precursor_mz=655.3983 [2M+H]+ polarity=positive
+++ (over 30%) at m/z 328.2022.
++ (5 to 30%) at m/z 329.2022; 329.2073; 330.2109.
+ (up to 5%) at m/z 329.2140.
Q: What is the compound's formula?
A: C19H25N3O2
Q: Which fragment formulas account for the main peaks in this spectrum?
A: 328.2022 C19H26N3O2+
Q: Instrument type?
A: Bruker timsTOF Pro 2
Q: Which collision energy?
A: 20 eV
Q: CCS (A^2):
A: 281.7
